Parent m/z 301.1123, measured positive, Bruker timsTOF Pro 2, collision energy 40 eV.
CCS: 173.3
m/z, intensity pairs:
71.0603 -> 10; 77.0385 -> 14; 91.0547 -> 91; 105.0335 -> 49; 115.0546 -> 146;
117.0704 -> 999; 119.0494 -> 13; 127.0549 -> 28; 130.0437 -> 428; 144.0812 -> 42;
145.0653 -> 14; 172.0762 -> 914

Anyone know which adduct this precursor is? [M+H]+. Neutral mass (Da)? 300.1045. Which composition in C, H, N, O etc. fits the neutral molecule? C15H16N4OS. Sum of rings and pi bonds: 10. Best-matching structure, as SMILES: CCc1nnc(SC(C)c2ncc(-c3ccccc3)o2)[nH]1.
